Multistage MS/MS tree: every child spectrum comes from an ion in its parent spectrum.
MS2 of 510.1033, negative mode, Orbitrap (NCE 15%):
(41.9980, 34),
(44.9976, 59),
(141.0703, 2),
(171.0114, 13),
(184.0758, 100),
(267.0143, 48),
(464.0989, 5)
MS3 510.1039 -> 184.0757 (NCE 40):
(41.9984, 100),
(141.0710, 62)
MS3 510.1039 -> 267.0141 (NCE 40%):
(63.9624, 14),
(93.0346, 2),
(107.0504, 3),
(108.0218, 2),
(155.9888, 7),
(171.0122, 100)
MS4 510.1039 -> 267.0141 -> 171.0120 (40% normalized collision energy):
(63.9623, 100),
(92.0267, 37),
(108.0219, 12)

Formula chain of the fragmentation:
C26H24NO6S2- -(C14H14O5S2)-> C12H10NO-
C26H24NO6S2- -(C14H13NO3)-> C12H11O3S2- -(C5H4S)-> C7H7O3S-
ADDUCT	[M+HCOO]-
FORMULA	C25H23NO4S2
SMILES	C(CNC(=O)Cc1cccc2ccccc12)(c1cccs1)S(=O)(=O)c1ccc(OC)cc1
